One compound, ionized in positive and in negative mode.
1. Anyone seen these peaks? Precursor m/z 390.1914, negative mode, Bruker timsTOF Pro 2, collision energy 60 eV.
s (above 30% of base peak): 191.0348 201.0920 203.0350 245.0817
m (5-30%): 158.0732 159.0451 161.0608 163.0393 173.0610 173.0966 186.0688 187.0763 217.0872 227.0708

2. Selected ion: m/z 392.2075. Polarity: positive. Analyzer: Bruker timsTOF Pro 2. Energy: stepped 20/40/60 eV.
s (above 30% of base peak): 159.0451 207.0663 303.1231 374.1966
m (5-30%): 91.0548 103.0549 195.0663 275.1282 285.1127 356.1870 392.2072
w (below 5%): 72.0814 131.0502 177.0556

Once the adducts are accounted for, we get 391.1987 from 390.1914 as [M-H]-, 391.2002 from 392.2075 as [M+H]+.
FORMULA: C21H29NO6
FRAGMENTS: from the [M-H]- precursor, 245.0817 C14H13O4-, 201.0920 C13H13O2-, 191.0348 C10H7O4-, 187.0763 C12H11O2-, 173.0966 C12H13O-
SMILES: COc1c(C)c2c(c(O)c1CC=C(C)CCC(=O)NCC(C)(C)O)C(=O)OC2
